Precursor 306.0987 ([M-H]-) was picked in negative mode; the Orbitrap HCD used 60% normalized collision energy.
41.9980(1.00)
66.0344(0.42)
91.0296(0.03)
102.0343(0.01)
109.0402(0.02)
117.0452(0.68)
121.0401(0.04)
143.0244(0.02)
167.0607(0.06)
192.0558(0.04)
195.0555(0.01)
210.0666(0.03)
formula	C16H13N5O2
fragments	192.0558 C12H6N3-, 167.0607 C11H7N2-, 121.0401 C6H5N2O-, 117.0452 C7H5N2-, 66.0344 C4H4N-, 41.9980 CNO-
name	N-(3-cyanophenyl)-1-[(5-methyl-1,2,4-oxadiazol-3-yl)methyl]-1H-pyrrole-2-carboxamide
smiles	Cc1nc(Cn2cccc2C(=O)Nc2cccc(C#N)c2)no1
